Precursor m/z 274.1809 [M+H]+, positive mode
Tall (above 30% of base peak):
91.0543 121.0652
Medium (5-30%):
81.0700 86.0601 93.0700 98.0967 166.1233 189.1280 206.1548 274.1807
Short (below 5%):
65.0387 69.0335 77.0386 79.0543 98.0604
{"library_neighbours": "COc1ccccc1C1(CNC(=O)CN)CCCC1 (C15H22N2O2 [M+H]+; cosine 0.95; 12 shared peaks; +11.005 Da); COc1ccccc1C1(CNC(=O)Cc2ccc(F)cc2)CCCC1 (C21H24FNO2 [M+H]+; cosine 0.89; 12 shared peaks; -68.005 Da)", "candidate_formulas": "C10H23N7S (+0.2 ppm), C14H24FNO3 (-1.5 ppm), C17H23NO2 (+2.7 ppm), C7H21F2N7O2 (+4.2 ppm); 8 CHNOPSFCl formulas within 10 ppm", "formula": "C17H23NO2", "fragments": "206.1548 C13H20NO+; 189.1280 C13H17O+; 166.1233 C10H16NO+; 121.0652 C8H9O+; 98.0967 C6H12N+; 93.0700 C7H9+; 91.0543 C7H7+; 86.0601 C4H8NO+", "smiles": "COc1ccccc1C1(CNC(=O)C2CC2)CCCC1", "instrument": "Bruker timsTOF Pro 2", "collision_energy": "20/40/60 eV combined", "ccs": "161.4"}
